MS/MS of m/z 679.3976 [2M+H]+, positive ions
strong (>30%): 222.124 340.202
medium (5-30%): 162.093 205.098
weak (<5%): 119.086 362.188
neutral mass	339.1947
formula	C20H25N3O2
rdbe	10
smiles	CC(=O)Nc1cccc(C(C)NC(=O)NC(C)c2ccc(C)cc2)c1
instrument	Bruker timsTOF Pro 2
collision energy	20 eV
ccs	259.0
